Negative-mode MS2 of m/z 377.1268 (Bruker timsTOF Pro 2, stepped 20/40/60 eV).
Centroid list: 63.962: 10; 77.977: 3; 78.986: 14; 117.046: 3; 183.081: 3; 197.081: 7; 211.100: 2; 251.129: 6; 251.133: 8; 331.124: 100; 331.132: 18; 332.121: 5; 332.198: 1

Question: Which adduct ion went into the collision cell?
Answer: [M+HCOO]-
Question: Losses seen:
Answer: CH2O2 (formic acid from the adduct) to 331.124
Question: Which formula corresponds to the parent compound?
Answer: C16H20N4O2S
Question: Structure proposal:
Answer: n1cnc(Nc2ccccc2)cc1N1CCC(CS(C)(=O)=O)C1
